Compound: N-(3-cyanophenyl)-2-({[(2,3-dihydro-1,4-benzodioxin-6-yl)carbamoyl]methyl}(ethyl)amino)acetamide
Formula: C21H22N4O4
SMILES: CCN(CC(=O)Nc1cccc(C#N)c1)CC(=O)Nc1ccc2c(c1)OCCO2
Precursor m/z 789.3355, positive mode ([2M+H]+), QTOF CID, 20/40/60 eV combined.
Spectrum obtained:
above 30% of base peak:
216.1132	249.1247	395.1718
5-30%:
164.0726
CCS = 271.9
